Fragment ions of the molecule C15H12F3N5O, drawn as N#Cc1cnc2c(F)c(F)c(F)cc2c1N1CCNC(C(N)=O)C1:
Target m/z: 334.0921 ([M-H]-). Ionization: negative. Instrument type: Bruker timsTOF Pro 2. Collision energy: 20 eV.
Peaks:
334.0927;100 (C15H11F3N5O-),
291.0862;61 (C14H10F3N4-),
222.0278;50 (C10H3F3N3-),
235.0364;27,
236.0435;15 (C11H5F3N3-),
234.0292;2 (C11H3F3N3-),
207.0176;2 (C10H2F3N2-)
Collision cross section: 164.7
